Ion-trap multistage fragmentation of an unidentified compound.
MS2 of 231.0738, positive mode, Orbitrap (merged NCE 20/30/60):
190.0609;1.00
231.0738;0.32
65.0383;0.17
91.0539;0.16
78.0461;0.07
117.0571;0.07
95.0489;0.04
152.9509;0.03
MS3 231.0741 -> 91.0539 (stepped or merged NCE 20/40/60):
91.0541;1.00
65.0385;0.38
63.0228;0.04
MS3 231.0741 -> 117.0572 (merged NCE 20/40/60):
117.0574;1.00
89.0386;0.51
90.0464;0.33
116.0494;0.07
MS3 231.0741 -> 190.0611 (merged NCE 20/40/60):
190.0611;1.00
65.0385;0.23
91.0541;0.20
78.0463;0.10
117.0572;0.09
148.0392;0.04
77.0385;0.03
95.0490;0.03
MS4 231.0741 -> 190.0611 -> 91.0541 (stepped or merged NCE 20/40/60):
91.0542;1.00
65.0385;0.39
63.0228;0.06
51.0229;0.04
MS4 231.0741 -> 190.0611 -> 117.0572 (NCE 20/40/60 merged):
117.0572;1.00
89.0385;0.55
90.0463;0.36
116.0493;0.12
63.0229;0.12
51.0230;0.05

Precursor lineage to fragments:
C10H12N2NaO3+ -(CHN2)-> C9H11NaO3+
1. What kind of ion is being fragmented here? [M+Na]+
2. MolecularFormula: C10H12N2O3
3. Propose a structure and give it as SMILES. CN(C)C(=O)Nc1cccc(C(=O)O)c1
